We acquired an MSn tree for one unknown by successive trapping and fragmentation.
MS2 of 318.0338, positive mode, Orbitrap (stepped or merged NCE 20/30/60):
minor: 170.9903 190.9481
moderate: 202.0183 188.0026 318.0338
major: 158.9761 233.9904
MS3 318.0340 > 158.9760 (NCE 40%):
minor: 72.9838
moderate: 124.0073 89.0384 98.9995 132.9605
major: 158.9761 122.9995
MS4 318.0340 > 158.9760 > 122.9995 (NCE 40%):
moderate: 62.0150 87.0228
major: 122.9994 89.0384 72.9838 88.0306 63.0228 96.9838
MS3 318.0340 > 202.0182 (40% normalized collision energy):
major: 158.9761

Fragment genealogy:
C11H14Cl2N5S+ -(C4H9N5S)-> C7H5Cl2+ -(ClH)-> C7H4Cl+
Ion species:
[M+H]+
Provide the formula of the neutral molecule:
C11H13Cl2N5S
Tentative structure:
c1(CNCCSc2nnnn2C)c(Cl)cccc1Cl
